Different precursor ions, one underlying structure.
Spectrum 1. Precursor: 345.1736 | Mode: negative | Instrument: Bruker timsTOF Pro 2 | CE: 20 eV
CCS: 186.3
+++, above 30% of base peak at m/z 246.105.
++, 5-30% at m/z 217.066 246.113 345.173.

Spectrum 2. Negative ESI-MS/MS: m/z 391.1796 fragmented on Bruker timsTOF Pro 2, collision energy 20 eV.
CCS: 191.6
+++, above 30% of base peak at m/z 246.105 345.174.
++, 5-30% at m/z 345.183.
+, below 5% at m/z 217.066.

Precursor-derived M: 346.1809 from 345.1736 as [M-H]-; 346.1814 from 391.1796 as [M+HCOO]-.
Neutral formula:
C18H23FN4O2
Which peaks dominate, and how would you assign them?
from the [M+HCOO]- precursor, 345.174 C18H22FN4O2-, 246.105 C13H13FN3O-
Structure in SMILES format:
CCN(CC(=O)NC(C)(C)C)C(=O)c1ccc(-n2cccn2)c(F)c1
